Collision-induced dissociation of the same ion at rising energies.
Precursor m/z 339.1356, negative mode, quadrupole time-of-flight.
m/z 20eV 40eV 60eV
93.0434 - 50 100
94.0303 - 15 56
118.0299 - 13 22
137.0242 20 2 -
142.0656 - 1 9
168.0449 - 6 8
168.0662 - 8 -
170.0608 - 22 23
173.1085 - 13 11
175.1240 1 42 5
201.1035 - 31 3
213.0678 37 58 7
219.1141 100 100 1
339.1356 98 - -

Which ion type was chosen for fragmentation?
[M-H]-
Formula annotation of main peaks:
213.0678 C12H9N2O2-, 201.1035 C12H13N2O-, 170.0608 C11H8NO-, 137.0242 C7H5O3-, 118.0299 C7H4NO-, 94.0303 C5H4NO-
Best-fit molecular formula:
C19H20N2O4
Proposed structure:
O=C(NC1CCC(C(=O)O)CC1)c1ccccc1Oc1cccnc1
